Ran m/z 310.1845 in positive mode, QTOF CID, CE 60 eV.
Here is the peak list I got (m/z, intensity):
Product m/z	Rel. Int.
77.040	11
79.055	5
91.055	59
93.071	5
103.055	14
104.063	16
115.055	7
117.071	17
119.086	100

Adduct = [M+H]+
Formula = C17H27NO2S
Smiles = c1(C)ccc(C)c(CS(=O)C(C)C(=O)NC(C)(C)CC)c1
Name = 2-[(2,5-dimethylphenyl)methanesulfinyl]-N-(2-methylbutan-2-yl)propanamide
